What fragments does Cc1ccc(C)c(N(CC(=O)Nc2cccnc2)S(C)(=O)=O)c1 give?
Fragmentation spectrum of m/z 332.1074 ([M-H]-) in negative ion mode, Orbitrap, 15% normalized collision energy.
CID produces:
<productMz>254.128 238.052 78.985 332.105 252.112</productMz>
<RelativeIntensity>100 11 10 8 3</RelativeIntensity>
